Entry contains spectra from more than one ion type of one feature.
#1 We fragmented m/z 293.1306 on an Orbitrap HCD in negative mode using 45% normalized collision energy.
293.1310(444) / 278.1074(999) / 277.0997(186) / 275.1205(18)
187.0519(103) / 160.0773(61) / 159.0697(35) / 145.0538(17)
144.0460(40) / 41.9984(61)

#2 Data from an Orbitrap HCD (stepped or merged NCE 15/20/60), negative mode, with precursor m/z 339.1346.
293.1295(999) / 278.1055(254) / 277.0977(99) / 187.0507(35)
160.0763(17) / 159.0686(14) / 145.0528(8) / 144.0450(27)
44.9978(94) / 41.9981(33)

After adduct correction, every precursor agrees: 294.1379 from 293.1306 as [M-H]-, 294.1364 from 339.1346 as [M+HCOO]-.
What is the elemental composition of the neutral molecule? C18H18N2O2
Give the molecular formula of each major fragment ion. from the [M-H]- precursor, 278.1074 C17H14N2O2-, 277.0997 C17H13N2O2-, 187.0519 C10H7N2O2-, 160.0773 C10H10NO-, 41.9984 CNO-
Candidate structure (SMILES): CC1(C)C(=O)Nc2cc(C(=O)NCc3ccccc3)ccc21
